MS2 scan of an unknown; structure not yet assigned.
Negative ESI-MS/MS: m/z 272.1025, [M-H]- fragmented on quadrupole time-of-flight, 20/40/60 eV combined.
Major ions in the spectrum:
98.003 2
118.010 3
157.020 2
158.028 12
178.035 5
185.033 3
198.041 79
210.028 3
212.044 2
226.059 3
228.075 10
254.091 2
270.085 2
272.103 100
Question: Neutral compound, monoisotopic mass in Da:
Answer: 273.1089
Question: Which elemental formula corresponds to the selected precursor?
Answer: C12H13F3N3O-
Question: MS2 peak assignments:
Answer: 228.075 C10H9F3N3-; 198.041 C9H5F3N2-; 185.033 C8H4F3N2-; 178.035 C9H4F2N2-; 158.028 C9H3FN2-
Question: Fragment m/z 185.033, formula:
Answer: C8H4F3N2-
Question: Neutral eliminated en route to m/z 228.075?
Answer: C2H4O
Question: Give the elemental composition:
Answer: C12H14F3N3O
Question: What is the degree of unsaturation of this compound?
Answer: 6
Question: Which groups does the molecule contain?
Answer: alcohol, tertiary amine, benzene ring, imidazole, trifluoromethyl
Question: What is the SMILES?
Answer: CN(CCO)Cc1nc2cc(C(F)(F)F)ccc2[nH]1
